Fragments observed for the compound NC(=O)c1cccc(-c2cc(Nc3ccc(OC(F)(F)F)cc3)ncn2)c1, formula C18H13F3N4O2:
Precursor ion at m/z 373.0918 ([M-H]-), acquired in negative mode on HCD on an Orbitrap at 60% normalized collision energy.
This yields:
41.9982 21% CNO-; 84.9904 100% CF3O-; 260.0818 13% C16H10N3O-; 261.0897 24%; 264.0929 5%; 285.0767 6%; 303.0873 30%; 304.0952 81%
